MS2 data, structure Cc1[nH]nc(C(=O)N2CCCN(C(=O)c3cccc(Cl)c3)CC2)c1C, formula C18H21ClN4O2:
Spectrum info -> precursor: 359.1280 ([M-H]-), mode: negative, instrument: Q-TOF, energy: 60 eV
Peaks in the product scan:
80.0507 40 C5H6N-
93.0452 2 C5H5N2-
95.0622 100 C5H7N2-
164.0817 7 C8H10N3O-
Ion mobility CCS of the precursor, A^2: 184.9
